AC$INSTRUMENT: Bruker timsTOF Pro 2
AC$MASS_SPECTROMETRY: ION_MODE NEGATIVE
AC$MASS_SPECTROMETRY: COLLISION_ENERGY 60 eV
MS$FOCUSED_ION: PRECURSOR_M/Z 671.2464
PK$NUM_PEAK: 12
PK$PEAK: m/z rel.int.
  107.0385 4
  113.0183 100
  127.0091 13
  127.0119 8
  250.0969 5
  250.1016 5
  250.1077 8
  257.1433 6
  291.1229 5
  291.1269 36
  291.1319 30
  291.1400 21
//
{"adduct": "[2M-H]-", "formula": "C15H20N4O3S", "smiles": "Cc1nn(C)c(C)c1CC(C)C(=O)NCc1nc(C(=O)O)cs1"}
